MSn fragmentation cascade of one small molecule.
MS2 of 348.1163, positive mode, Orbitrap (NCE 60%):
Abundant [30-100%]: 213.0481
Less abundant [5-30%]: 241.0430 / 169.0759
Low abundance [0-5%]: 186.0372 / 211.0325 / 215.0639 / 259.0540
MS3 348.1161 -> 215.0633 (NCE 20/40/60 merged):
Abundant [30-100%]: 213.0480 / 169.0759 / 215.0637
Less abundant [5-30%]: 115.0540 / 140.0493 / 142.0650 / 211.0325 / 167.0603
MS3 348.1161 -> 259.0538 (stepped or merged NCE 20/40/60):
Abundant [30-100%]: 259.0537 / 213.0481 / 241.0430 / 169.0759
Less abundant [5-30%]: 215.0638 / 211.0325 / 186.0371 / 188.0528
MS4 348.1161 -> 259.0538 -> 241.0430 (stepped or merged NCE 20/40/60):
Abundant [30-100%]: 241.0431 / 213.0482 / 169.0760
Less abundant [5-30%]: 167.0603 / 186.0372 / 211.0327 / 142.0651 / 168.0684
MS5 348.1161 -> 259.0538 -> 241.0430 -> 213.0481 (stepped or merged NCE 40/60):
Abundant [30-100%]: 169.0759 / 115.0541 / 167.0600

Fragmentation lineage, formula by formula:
C20H18N3OS+ -(C8H7NO)-> C12H11N2S+
Ion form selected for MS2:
[M+H]+
Chemical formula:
C20H17N3OS
SMILES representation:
Cc1cccc2cc3c(N)c(C(=O)NCc4ccccc4)sc3nc12
